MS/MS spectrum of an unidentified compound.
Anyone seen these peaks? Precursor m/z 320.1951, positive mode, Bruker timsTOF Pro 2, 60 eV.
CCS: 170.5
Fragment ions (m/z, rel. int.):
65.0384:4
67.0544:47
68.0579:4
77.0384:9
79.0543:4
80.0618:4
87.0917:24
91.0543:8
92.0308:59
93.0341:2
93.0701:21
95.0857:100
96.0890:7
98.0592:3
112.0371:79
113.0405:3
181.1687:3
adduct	[M+H]+
precursor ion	C15H25F3N3O+
formula	C15H24F3N3O
smiles	O=C(CNCC(F)(F)F)N1CCN(C2CC3CCC2C3)CC1
name	1-(4-{bicyclo[2.2.1]heptan-2-yl}piperazin-1-yl)-2-[(2,2,2-trifluoroethyl)amino]ethan-1-one
